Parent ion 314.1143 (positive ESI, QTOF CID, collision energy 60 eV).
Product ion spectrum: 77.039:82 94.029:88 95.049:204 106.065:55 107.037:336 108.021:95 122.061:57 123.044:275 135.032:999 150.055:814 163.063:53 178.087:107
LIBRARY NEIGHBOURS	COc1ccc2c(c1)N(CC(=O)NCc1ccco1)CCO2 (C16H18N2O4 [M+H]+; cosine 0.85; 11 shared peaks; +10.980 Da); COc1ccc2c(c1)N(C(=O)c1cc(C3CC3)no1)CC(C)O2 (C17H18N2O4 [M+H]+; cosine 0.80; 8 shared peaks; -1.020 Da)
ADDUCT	[M+H]+
NEUTRAL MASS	313.1063
CANDIDATE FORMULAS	C10H21Cl2N5O2 (-0.7 ppm), C16H21ClFNS (+0.9 ppm), C16H15N3O4 (+2.5 ppm), C14H17F2N3OS (+3.1 ppm), C8H20ClN7O2S (-5.6 ppm); 45 CHNOPSFCl formulas within 10 ppm
FORMULA	C16H15N3O4
FRAGMENTS	150.055 C8H8NO2+, 135.032 C7H5NO2+, 123.044 C7H7O2+, 107.037 C6H5NO+, 95.049 C6H7O+
DIAGNOSTIC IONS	77.039 = phenyl
GROUPS	methoxy, aniline nitrogen, benzene ring, furan
SMILES	COc1ccc2c(c1)N(Cc1nc(-c3ccco3)no1)CCO2
